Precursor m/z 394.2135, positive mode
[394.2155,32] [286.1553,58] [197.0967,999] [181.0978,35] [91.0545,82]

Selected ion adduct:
[M+H]+
Anyone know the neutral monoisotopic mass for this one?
393.2052
Formula:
C23H27N3O3
Molecular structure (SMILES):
COc1ccccc1C(NC(=O)N1CCC2(CC1)CNC(=O)C2)c1ccccc1
Instrument:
Bruker timsTOF Pro 2
Collision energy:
20 eV
Collision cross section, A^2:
203.5
